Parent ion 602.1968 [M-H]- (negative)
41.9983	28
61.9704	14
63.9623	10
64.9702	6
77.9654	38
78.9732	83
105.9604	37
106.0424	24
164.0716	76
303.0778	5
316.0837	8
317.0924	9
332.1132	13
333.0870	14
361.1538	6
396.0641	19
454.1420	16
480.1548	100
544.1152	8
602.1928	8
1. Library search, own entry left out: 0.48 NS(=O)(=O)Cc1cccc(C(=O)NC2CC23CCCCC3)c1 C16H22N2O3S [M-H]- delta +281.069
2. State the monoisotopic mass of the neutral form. 603.2039
3. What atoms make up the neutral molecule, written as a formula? C32H33N3O7S
4. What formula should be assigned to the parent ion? C32H32N3O7S-
5. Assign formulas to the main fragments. 164.0716 C9H10NO2-; 105.9604 CNO3S-; 78.9732 HNO2S-; 77.9654 NO2S-; 41.9983 CNO-
6. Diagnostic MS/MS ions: 41.9983 = cyanate
7. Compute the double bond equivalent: 18
8. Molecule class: Quinolines and derivatives / Pyrroloquinolines
9. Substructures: amide; lactam; methoxy; sulfonamide; benzene ring; pyridine
10. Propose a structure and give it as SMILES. CCOc1c2c(c(OCC)c3ncccc13)CN(c1ccc(CS(=O)(=O)NC(=O)Cc3ccccc3OC)cc1C)C2=O
11. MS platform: Orbitrap ID-X
12. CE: NCE 45%
